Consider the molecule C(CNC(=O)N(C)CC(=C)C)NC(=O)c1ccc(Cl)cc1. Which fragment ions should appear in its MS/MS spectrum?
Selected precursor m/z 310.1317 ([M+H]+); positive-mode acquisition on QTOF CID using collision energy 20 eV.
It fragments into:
>30% | 86.096 [C5H12N+] 138.995 [C7H4ClO+] 225.043 [C10H10ClN2O2+] 310.132 [C15H21ClN3O2+]
5-30% | 112.076 [C6H10NO+] 129.102 [C6H13N2O+] 155.119 [C8H15N2O+] 181.053 [C9H10ClN2+] 182.037 [C9H9ClNO+]
<5% | 183.046
